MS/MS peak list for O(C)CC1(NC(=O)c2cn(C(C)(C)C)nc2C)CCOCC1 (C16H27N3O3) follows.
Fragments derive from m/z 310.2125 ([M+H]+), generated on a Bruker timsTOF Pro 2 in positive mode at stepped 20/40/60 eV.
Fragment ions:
strong (>30%): 109.040 254.151
medium (5-30%): 83.061 97.065 126.067 165.103 310.213
weak (<5%): 222.124
